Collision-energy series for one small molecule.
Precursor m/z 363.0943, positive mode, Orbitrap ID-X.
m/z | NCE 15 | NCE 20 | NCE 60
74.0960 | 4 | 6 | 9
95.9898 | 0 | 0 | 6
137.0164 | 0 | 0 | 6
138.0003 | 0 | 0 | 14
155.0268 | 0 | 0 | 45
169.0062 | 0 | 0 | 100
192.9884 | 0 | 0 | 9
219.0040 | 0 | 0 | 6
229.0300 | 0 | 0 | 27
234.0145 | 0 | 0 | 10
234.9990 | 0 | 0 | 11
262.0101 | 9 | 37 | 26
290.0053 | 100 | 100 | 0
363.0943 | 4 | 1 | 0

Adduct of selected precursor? [M+H]+
Fragment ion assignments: 290.0053 C12H8N3O2S2+; 262.0101 C11H8N3OS2+; 234.0145 C10H8N3S2+
Formula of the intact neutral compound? C16H18N4O2S2
Q: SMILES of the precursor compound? CCN(CC)C(=O)Cn1nc(-c2cccs2)c2sc(C)nc2c1=O
